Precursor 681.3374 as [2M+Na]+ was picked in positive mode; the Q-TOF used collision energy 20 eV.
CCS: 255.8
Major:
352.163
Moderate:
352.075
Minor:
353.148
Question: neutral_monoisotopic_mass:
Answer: 329.1739
Question: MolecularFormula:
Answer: C18H23N3O3
Question: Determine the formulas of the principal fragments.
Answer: 352.163 C18H23N3NaO3+
